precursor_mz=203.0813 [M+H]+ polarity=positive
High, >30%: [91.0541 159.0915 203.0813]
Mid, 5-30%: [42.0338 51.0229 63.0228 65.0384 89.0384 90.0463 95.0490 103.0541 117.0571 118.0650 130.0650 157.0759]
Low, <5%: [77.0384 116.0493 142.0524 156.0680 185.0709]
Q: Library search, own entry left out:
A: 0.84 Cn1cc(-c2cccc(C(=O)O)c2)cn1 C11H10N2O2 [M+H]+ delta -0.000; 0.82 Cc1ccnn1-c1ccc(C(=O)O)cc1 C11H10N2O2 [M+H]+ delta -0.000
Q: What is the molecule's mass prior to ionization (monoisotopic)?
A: 202.0742
Q: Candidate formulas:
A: C11H10N2O2 (-1.0 ppm), C8H14ClF3 (+2.0 ppm), C6H11ClN6 (+3.2 ppm)
Q: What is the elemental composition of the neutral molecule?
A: C11H10N2O2
Q: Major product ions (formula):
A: 185.0709 C11H9N2O+; 159.0915 C10H11N2+; 157.0759 C10H9N2+; 156.0680 C10H8N2+; 142.0524 C9H6N2+; 95.0490 C6H7O+; 89.0384 C7H5+; 77.0384 C6H5+
Q: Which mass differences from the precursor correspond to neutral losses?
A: H2O (water) to 185.0709, CO2 (carbon dioxide) to 159.0915, CH2O2 (formic acid (or H2O + CO)) to 157.0759
Q: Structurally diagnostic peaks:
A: 77.0384 = phenyl
Q: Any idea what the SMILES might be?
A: Cc1ccn(-c2cccc(C(=O)O)c2)n1
Q: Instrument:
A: Orbitrap ID-X, MSn scans merged into one pseudo-MS2
Q: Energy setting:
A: merged NCE 20/40/45/60
